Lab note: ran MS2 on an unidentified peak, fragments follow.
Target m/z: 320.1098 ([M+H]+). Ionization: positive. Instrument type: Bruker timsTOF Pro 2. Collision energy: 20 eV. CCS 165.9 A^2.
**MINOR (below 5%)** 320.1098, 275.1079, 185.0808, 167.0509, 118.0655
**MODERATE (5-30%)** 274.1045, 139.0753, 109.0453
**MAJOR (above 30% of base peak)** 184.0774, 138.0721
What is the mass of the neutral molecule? 319.1020. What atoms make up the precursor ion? C17H16F2NO3+. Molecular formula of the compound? C17H15F2NO3. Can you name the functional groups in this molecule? carboxylic acid, amide, benzene ring, aryl fluoride. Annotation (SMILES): c1cc(F)ccc1CC(NC(=O)Cc1cccc(F)c1)C(=O)O.
